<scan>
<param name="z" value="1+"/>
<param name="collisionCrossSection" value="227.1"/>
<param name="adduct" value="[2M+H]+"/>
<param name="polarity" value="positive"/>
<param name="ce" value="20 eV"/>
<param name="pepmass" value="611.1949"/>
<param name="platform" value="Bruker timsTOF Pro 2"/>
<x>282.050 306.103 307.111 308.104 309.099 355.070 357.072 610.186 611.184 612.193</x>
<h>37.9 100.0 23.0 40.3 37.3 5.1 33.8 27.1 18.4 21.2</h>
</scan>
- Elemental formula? C15H16ClN3O2
- What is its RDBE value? 9
